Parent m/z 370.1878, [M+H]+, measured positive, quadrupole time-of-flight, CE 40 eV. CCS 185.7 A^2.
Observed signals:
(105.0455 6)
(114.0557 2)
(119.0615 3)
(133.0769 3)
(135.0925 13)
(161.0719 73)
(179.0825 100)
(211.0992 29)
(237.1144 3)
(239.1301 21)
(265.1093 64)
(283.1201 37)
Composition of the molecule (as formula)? C19H23N5O3. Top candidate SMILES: O=C(NCC1CCn2ncc(C(=O)N3CCOCC3)c2C1)c1ccccn1.
